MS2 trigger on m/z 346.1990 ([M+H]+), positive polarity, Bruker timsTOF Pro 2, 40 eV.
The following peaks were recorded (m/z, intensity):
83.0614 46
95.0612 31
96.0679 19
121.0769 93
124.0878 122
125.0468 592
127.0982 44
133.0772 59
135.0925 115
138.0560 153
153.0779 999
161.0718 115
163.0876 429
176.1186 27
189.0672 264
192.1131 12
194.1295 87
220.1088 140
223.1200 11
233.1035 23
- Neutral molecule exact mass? 345.1913
- Label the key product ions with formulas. 163.0876 C9H11N2O+, 153.0779 C6H9N4O+, 125.0468 C4H5N4O+
- Assign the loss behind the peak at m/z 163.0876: C7H13N5O
- Which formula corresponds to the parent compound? C16H23N7O2
- Functional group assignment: amide; lactam; imidazole
- Compound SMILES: CCn1nc(C)nc1NC(=O)C1CCC(=O)N(C)C1c1nccn1C
